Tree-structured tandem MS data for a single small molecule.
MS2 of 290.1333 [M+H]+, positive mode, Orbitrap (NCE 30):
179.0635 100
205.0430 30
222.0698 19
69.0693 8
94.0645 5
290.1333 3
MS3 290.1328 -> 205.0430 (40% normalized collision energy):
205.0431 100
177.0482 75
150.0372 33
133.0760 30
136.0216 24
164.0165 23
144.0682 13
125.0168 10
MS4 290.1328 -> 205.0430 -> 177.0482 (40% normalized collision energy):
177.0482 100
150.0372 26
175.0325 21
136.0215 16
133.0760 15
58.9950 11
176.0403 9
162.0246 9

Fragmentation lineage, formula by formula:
C15H20N3OS+ -(C5H11N)-> C10H9N2OS+ -(CO)-> C9H9N2S+
Proposed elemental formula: C15H19N3OS. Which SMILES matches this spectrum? Cc1cc(C(=O)NC2(C)CCC2)c(C)n1-c1nccs1.
